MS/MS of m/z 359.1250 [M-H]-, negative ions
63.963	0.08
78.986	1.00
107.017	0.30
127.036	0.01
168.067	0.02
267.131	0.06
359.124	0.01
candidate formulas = C16H22F2N2O3S (+1.0 ppm), C13H29ClN2O3S2 (+4.1 ppm), C11H18ClFN10O (-4.1 ppm); 93 CHNOPSFCl formulas within 10 ppm
formula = C16H22F2N2O3S
fragments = 267.131 C14H17F2N2O-; 107.017 C3H7O2S-; 78.986 CH3O2S-; 63.963 O2S-
smiles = CCS(=O)(=O)CC(=O)NC1CCN(Cc2ccc(F)c(F)c2)CC1
instrument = Bruker timsTOF Pro 2
collision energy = 40 eV
ccs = 194.6
